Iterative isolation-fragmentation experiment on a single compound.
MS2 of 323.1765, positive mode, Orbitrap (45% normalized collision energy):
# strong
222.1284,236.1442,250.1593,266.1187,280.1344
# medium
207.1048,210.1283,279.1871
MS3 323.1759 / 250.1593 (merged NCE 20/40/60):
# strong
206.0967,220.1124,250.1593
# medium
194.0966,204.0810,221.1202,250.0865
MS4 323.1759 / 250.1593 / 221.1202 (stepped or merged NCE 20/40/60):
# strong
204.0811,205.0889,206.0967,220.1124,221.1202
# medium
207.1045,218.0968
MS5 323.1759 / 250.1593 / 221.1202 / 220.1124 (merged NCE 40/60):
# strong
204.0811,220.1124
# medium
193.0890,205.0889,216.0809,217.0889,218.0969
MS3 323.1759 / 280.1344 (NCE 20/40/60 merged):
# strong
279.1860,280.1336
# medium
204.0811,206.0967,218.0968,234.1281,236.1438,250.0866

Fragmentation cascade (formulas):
C20H23N2O2+, minus C2H3NO2 gives C18H20N+, minus C2H5 gives C16H15N+, minus H gives C16H14N+
C20H23N2O2+, minus C2H5N gives C18H18NO2+
Question: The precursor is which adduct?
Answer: [M+H]+
Question: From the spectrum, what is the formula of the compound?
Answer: C20H22N2O2
Question: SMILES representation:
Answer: CCC12C=C(C(=O)O)n3c4c(c5ccccc53)CCN(CCC1)C42
Question: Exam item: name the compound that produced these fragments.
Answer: Apovincaminic acid
